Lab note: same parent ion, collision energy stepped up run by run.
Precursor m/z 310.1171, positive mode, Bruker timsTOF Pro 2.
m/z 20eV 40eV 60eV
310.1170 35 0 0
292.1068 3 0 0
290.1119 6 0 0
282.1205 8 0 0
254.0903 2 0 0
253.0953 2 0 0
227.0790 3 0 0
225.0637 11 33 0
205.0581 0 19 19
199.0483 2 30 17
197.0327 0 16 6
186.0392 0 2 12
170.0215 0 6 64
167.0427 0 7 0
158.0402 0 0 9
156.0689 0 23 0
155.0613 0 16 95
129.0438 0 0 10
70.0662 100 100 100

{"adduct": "[M+H]+", "fragments": "225.0637 C11H8F3N2+; 199.0483 C9H6F3N2+; 197.0327 C9H4F3N2+; 186.0392 C8H5F3N2+; 170.0215 C8H3F3N+; 70.0662 C4H8N+", "formula": "C15H14F3N3O", "smiles": "N#Cc1ccc(NC2CCN(C3CC3)C2=O)cc1C(F)(F)F", "name": "4-[(1-cyclopropyl-2-oxopyrrolidin-3-yl)amino]-2-(trifluoromethyl)benzonitrile"}
